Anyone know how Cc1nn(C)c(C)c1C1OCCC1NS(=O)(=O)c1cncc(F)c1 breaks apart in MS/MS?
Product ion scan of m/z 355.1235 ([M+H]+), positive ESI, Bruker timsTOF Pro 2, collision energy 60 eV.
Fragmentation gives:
strong (>30%): 111.0923 [C6H11N2+] 139.0869 [C7H11N2O+]
medium (5-30%): 96.0253 [C5H3FN+] 123.0924 84.0452 [C4H6NO+] 137.1081 82.0659 97.0329
Ion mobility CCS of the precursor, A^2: 178.8
